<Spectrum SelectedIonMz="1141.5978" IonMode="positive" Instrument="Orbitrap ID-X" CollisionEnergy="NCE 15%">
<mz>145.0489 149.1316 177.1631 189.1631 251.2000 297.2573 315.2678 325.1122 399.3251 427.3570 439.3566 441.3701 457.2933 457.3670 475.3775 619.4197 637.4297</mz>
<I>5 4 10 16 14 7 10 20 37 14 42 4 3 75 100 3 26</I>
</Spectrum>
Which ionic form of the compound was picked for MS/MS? [M+H]+. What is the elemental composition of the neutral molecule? C54H92O25. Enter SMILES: CC(COC1OC(CO)C(O)C(O)C1O)C1CCC2(CCC3(C)C(CCC4C5(C)CCC(OC6OC(CO)C(O)C(O)C6OC6OC(CO)C(O)C(O)C6O)C(C)(COC6OC(CO)C(O)C(O)C6O)C5CCC43C)C2O)CO1. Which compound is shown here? Hosenkoside K.
